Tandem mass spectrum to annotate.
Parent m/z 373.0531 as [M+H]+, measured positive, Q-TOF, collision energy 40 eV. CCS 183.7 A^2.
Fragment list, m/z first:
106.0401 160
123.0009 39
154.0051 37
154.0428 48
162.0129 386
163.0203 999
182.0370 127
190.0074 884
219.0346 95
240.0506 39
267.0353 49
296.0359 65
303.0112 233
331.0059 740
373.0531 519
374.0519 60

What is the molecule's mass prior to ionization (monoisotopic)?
372.0448
What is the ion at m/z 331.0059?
C14H8ClN4O2S+
Neutral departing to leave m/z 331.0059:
C3H6
Give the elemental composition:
C17H13ClN4O2S
Identify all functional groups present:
amide, benzene ring, thiazole, pyrimidine, aryl chloride
What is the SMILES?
CC1CN(C(=O)c2cnc(-c3ncccn3)s2)c2cccc(Cl)c2O1
